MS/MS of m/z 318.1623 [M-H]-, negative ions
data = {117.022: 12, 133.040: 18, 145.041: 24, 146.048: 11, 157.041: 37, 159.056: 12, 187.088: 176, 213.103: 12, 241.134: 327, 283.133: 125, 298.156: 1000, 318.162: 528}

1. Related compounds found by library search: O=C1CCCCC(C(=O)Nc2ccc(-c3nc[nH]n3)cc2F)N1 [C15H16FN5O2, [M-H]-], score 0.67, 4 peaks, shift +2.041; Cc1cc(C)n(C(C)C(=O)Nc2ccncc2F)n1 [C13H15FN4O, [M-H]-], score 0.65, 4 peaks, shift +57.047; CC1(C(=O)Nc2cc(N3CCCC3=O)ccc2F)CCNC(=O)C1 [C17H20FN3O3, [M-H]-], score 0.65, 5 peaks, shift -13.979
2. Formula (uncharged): C17H22FN3O2
3. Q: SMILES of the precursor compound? CN1C(=O)CCCC1C(=O)Nc1c(F)cccc1N1CCCC1
4. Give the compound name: N-[2-fluoro-6-(pyrrolidin-1-yl)phenyl]-1-methyl-6-oxopiperidine-2-carboxamide
5. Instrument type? Bruker timsTOF Pro 2
6. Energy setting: 20/40/60 eV combined
7. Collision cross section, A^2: 185.3
